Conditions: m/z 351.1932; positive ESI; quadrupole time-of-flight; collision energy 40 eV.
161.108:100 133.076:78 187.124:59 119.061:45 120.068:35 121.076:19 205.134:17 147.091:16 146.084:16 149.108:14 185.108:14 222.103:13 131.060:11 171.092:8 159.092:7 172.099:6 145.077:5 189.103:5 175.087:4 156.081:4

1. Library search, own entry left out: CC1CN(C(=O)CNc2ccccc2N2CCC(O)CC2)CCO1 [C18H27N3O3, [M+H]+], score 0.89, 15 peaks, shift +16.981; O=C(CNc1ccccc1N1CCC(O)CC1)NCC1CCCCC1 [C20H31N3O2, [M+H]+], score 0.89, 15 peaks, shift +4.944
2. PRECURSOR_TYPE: [M+H]+
3. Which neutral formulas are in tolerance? C11H24ClFN10 (+0.4 ppm), C19H22N6O (+1.2 ppm), C14H22F4N6 (+4.9 ppm), C16H26N6OS (-8.4 ppm); 43 CHNOPSFCl formulas within 10 ppm
4. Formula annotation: C19H22N6O
5. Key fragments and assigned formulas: 187.124 C12H15N2+, 161.108 C10H13N2+, 133.076 C8H9N2+
6. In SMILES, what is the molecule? c1(CNc2ccccc2N2CCC(O)CC2)nnnn1-c1ccccc1
